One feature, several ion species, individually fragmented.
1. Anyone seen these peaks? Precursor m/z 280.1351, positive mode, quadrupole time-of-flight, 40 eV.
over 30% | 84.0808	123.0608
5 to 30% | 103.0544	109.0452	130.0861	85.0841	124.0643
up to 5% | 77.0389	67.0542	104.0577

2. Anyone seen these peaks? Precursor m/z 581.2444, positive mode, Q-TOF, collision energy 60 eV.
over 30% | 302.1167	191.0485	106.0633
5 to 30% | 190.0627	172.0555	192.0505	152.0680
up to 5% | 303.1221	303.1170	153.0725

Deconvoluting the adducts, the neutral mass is 279.1278 from 280.1351 as [M+H]+; 279.1276 from 581.2444 as [2M+Na]+.
{"formula": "C15H18FNO3", "fragments": "from the [2M+Na]+ precursor, 302.1167 C15H18FNNaO3+, 172.0555 C11H7FN+, 152.0680 C6H11NNaO2+, 106.0633 C5H9NNa+", "smiles": "N(C(=O)CCc1ccccc1F)C1(C(=O)O)CCCC1"}
